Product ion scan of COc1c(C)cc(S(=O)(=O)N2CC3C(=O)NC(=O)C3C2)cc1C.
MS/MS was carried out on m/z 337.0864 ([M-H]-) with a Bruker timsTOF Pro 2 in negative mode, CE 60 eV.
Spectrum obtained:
91.054 13 C7H7-
104.026 3
107.050 2
111.032 3
119.050 100 C8H7O-
121.064 4 C8H9O-
135.045 18
136.052 22
137.035 22 C6H5N2O2-
139.052 3 C6H7N2O2-
183.013 13 C8H7O3S-
